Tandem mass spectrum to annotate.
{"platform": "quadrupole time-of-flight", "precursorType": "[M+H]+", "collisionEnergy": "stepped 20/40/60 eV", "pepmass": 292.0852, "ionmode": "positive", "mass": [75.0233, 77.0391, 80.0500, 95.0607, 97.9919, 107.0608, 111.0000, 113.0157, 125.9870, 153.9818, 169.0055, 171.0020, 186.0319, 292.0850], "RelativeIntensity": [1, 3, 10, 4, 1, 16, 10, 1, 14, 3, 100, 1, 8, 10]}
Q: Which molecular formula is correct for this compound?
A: C14H14ClN3O2
Q: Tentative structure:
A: COc1cc(Cl)ccc1C(=O)N1CCc2nc[nH]c2C1
Q: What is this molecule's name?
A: 5-(4-CHLORO-2-METHOXYBENZOYL)-4,5,6,7-TETRAHYDRO-1H-IMIDAZO[4,5-C]PYRIDINE
